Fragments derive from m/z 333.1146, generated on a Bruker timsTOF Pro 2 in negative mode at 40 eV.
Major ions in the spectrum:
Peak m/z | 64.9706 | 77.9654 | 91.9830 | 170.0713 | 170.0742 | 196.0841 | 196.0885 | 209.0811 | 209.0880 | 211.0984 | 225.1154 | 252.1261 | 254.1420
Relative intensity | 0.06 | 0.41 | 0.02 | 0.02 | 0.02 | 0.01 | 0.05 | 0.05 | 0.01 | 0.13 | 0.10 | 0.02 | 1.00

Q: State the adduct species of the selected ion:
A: [M-H]-
Q: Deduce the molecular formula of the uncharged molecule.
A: C14H18N6O2S
Q: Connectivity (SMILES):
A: NS(=O)(=O)NCCNc1nc(-c2cccnc2)nc2c1CCC2
